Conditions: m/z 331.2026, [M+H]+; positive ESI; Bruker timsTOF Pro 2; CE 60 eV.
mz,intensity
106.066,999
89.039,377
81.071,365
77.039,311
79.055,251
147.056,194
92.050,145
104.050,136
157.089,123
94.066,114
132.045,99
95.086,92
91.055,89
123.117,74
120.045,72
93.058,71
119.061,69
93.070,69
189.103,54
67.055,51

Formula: C19H26N2O3
Smiles: COC(=O)NCc1ccc(NC(=O)C2C(C=C(C)C)C2(C)C)cc1
